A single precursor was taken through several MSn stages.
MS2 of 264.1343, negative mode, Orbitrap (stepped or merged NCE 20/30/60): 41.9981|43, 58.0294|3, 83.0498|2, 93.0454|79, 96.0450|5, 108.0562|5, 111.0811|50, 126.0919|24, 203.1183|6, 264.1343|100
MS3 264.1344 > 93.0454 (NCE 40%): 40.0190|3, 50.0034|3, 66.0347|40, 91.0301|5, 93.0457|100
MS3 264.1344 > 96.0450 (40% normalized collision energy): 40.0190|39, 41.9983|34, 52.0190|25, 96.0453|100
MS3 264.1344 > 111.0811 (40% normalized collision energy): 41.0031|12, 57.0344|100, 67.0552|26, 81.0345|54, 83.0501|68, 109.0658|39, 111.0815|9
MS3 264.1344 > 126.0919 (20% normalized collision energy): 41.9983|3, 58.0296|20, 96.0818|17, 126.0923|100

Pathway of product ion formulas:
C13H18N3O3- -(C8H13NO3)-> C5H5N2-
C13H18N3O3- -(C8H12N2O2)-> C5H6NO-
C13H18N3O3- -(C6H7N3O2)-> C7H11O-
C13H18N3O3- -(C6H6N2O2)-> C7H12NO-
adduct	[M-H]-
formula	C13H19N3O3
class	Organoheterocyclic compounds > Pyridines and derivatives
name	pyroxamide
smiles	O=C(CCCCCCC(=O)Nc1cccnc1)NO
